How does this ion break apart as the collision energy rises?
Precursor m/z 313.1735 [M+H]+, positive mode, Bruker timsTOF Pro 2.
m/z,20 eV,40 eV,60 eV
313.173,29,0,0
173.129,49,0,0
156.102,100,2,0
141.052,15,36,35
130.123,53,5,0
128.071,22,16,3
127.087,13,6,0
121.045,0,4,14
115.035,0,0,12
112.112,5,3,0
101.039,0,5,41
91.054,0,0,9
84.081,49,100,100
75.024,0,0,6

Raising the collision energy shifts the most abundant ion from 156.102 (C8H14NO2+) to 84.081 (C5H10N+).
{"fragments": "173.129 C8H17N2O2+, 156.102 C8H14NO2+, 141.052 C8H7F2+, 130.123 C7H16NO+, 128.071 C6H10NO2+, 127.087 C6H11N2O+, 121.045 C8H6F+, 115.035 C6H5F2+", "formula": "C16H22F2N2O2", "smiles": "CCOC1CCCN(C(=O)NC(C)c2ccc(F)c(F)c2)C1"}
